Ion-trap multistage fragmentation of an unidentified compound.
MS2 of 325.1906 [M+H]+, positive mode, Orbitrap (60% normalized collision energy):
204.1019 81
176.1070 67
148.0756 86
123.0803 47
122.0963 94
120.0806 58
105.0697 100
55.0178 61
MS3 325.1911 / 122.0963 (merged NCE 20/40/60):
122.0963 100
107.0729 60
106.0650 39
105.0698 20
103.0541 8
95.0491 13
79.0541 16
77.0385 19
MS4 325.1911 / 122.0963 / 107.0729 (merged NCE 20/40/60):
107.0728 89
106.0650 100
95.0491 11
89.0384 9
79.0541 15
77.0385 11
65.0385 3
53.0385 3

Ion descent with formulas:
C20H25N2O2+, minus C12H13NO2 gives C8H12N+, minus CH3 gives C7H9N+
1. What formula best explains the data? C20H24N2O2
2. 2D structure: Cc1cc(C)cc(NC(=O)CCC(=O)Nc2cc(C)cc(C)c2)c1
